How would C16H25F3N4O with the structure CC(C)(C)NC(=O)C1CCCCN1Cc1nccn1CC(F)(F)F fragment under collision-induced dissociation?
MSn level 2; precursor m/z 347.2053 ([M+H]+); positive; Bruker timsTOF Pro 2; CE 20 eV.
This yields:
tall: m/z 246.122 [C11H15F3N3+] 347.206 [C16H26F3N4O+]
medium: m/z 197.166 [C11H21N2O+] 274.116 [C12H15F3N3O+]
short: m/z 84.081 [C5H10N+] 141.103 [C7H13N2O+] 163.049 [C6H6F3N2+]
